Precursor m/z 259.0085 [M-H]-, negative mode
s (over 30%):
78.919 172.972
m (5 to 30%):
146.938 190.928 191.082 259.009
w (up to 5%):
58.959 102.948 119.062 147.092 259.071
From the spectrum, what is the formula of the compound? C9H13BrN2O2
Exercise: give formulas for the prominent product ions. 172.972 C5H6BrN2-, 78.919 Br-
Which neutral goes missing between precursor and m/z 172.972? C4H6O2
Structural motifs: carboxylic acid; pyrazole; aryl bromide
Structure, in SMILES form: Cc1nn(C(C)CC(=O)O)c(C)c1Br
Instrument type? Orbitrap ID-X
CE: stepped or merged NCE 15/20/60
